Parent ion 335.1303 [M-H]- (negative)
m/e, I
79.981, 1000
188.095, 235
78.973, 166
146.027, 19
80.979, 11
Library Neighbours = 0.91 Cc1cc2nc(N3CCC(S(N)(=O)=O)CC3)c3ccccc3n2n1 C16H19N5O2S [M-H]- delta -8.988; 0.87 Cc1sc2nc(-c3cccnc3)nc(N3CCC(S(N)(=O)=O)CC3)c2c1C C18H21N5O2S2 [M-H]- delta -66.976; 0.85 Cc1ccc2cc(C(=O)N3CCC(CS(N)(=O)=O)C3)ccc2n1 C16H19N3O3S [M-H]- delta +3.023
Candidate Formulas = C8H19F3N6O5 (+2.0 ppm), C14H20N6O2S (+2.2 ppm), C9H21ClN10S (+4.7 ppm), C11H18F2N6O4 (+5.4 ppm); 64 CHNOPSFCl formulas within 10 ppm
Formula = C14H20N6O2S
Fragments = 188.095 C9H10N5-, 79.981 H2NO2S-, 78.973 HNO2S-
Smiles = Cc1cc(C)n(-c2ccc(N3CCC(S(N)(=O)=O)CC3)nn2)n1
Name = 1-[6-(3,5-dimethyl-1H-pyrazol-1-yl)pyridazin-3-yl]piperidine-4-sulfonamide
Instrument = Bruker timsTOF Pro 2
Collision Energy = 40 eV
Ccs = 190.3
